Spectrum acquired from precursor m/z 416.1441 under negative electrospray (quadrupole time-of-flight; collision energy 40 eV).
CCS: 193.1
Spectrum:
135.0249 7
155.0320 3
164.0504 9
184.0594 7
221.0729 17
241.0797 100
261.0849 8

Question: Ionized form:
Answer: [M+HCOO]-
Question: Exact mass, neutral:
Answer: 371.1457
Question: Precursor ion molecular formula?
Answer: C18H21F3N3O5-
Question: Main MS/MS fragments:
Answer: 241.0797 C11H11F2N2O2-, 221.0729 C11H10FN2O2-, 135.0249 C8H4FO-
Question: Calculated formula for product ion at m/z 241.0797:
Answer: C11H11F2N2O2-
Question: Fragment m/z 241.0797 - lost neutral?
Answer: C7H10FNO3
Question: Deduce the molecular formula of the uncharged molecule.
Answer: C17H20F3N3O3
Question: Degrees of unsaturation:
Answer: 8
Question: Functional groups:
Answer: urea, benzene ring, trifluoromethyl
Question: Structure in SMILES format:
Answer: c1cc(CNC(=O)N(C)Cc2c(C)noc2C)cc(OCC(F)(F)F)c1
